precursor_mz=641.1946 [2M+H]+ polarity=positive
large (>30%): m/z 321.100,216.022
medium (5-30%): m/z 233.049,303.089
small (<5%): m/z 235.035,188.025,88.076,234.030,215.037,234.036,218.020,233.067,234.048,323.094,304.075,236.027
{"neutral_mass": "320.0928", "formula": "C16H17ClN2O3", "precursor_ion": "C32H35Cl2N4O6+", "fragments": "321.100 C16H18ClN2O3+; 303.089 C16H16ClN2O2+; 216.022 C12H7ClNO+; 188.025 C11H7ClN+", "smiles": "C(C)(CO)(CO)NC(=O)c1cc(-c2ccccn2)ccc1Cl", "instrument": "Bruker timsTOF Pro 2", "collision_energy": "20/40/60 eV combined", "ccs": "234.5"}
